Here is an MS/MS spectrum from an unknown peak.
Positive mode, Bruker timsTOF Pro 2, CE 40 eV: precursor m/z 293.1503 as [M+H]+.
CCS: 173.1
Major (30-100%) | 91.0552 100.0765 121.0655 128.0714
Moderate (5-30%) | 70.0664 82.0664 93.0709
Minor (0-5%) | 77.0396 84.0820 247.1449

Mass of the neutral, [M+H]+ basis: 293.1503 - 1.0073 = 292.1430 Da
24 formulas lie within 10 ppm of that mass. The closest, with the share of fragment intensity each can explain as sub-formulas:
C8H20N8O2S +0.1 ppm, 100%
C15H20N2O4 +2.5 ppm, 100%
C9H21N6O3P +6.0 ppm, 100%
C8H17FN8O3 +7.7 ppm, 100%
Tie-break: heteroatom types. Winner C15H20N2O4 (+2.5 ppm, RDBE 7); runner-up C8H20N8O2S needs more element kinds.
Fragment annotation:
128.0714 C6H10NO2+, loss of C9H11NO2
121.0655 C8H9O+, loss of C7H12N2O3
100.0765 C5H10NO+, loss of C10H11NO3
93.0709 C7H9+, loss of C8H12N2O4
91.0552 C7H7+, loss of C8H14N2O4; benzyl/tropylium
82.0664 C5H8N+, loss of C10H13NO4
70.0664 C4H8N+, loss of C11H13NO4; pyrrolinium (proline/pyrrolidine immonium)
Assign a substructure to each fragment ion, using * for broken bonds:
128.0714 *CN1CCCC1C(=O)O
121.0655 *Cc1ccccc1OC
100.0765 *C(=O)C1CCCN1*
93.0709 *Cc1ccccc1*
Record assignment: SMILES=COc1ccccc1CNC(=O)CN1CCCC1C(=O)O; formula=C15H20N2O4
